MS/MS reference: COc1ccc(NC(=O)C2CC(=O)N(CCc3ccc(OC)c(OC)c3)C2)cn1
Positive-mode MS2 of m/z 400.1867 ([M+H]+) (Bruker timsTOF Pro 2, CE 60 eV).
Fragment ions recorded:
Peak,peak_mz,RA
1,79.0556,16
2,91.0554,16
3,103.0553,20
4,105.0710,38
5,107.0501,18
6,110.0483,32
7,119.0499,14
8,121.0659,26
9,125.0717,15
10,133.0658,22
11,134.0732,42
12,135.0450,39
13,150.0687,97
14,164.0586,19
15,165.0918,100
16,179.0828,99
